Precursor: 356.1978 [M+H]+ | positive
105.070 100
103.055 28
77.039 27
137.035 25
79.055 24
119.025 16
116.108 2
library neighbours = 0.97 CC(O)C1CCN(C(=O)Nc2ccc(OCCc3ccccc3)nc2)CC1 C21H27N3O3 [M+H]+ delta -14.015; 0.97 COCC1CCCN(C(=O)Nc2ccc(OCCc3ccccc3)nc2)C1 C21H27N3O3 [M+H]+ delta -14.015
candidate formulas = C11H27FN7O3P (+2.3 ppm), C10H26FN9O2S (-2.5 ppm), C20H25N3O3 (+2.6 ppm), C17H27ClFN5 (-9.5 ppm); 42 CHNOPSFCl formulas within 10 ppm
formula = C20H25N3O3
fragments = 137.035 C6H5N2O2+, 105.070 C8H9+, 103.055 C8H7+, 79.055 C6H7+, 77.039 C6H5+
rdbe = 10
groups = alcohol, urea, benzene ring, pyridine, piperidine
smiles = O=C(Nc1ccc(OCCc2ccccc2)nc1)N1CCCC(CO)C1
instrument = Bruker timsTOF Pro 2
collision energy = 60 eV
ccs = 187.8
